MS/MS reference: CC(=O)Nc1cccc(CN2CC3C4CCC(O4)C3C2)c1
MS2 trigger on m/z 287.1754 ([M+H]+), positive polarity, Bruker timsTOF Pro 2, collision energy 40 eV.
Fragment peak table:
<mz>79.055 106.066 107.050 120.081 138.092 148.076</mz>
<intensity>6 60 5 5 4 100</intensity>
CCS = 167.8
